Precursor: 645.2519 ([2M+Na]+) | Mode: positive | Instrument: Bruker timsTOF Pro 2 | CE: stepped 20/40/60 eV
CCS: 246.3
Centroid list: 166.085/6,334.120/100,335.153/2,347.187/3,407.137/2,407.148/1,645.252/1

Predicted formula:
C14H21N3O3S
Label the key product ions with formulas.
334.120 C14H21N3NaO3S+; 166.085 C7H13NNaO2+
Give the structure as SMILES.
CCCc1csc(NC(=O)N2CCCC(C(=O)OC)C2)n1
